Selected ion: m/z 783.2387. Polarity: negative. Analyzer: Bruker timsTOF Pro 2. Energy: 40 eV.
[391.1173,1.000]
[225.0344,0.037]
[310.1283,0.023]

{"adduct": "[2M-H]-", "formula": "C19H24N2O3S2", "precursor_ion": "C38H47N4O6S4-", "rdbe": "9", "smiles": "NS(=O)(=O)Cc1ccc(CNC(=O)c2cc3c(s2)CCCCCC3)cc1"}
